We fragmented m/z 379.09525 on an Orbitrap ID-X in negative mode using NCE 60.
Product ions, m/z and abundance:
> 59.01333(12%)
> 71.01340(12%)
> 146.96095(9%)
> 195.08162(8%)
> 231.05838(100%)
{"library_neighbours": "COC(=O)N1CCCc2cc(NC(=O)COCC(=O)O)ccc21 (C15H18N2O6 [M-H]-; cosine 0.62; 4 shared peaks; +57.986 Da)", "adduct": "[M-H]-", "candidate_formulas": "C19H21ClO6 (-0.4 ppm), C9H23F2N6O2PS2 (-1.1 ppm), C16H15F3N6S (-1.5 ppm), C12H21ClN6O4S (-2.2 ppm), C14H24ClF3O4S (-2.8 ppm); 79 CHNOPSFCl formulas within 5 ppm", "formula": "C19H21ClO6", "groups": "phenol, alcohol, benzene ring, aryl chloride", "smiles": "OCC1OC(c2ccc(Cl)c(Cc3ccc(O)cc3)c2)C(O)C(O)C1O"}
